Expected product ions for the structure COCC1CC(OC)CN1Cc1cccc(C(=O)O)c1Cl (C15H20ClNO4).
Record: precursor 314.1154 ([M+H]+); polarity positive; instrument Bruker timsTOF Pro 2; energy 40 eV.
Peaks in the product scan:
77.0395;0.02 / 105.0342;0.09 / 133.0291;0.30 / 169.0058;1.00 / 282.0901;0.03
